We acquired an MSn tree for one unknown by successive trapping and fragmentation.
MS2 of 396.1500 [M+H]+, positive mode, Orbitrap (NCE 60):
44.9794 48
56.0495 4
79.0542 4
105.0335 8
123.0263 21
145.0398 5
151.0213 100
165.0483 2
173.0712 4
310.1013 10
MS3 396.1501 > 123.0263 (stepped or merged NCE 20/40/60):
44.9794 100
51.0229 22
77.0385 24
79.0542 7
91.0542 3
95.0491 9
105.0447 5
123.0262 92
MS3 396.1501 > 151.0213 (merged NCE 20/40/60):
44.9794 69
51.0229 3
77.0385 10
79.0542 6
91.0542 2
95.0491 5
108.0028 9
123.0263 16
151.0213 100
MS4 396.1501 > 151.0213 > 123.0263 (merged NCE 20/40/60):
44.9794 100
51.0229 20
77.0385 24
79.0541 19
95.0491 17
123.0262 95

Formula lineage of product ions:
C20H22N5O2S+ -(C13H15N5O2)-> C7H7S+
C20H22N5O2S+ -(C12H15N5O)-> C8H7OS+ -(CO)-> C7H7S+
Formula: C20H21N5O2S
Smiles: CSc1ccccc1C(=O)N1CCN(c2ccc3nnn(C)c(=O)c3c2)CC1
